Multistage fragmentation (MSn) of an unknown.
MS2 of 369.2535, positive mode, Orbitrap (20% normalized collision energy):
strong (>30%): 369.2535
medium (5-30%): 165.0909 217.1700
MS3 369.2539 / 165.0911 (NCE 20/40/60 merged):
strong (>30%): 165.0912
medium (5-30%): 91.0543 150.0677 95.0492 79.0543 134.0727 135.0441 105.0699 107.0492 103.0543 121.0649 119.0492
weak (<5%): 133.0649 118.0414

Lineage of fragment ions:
C23H33N2O2+, minus C13H20N2 gives C10H13O2+
{"adduct": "[M+H]+", "formula": "C23H32N2O2", "smiles": "COc1ccc(CCN2CCN(CCCc3ccccc3)CC2)cc1OC", "name": "Cutamesine"}
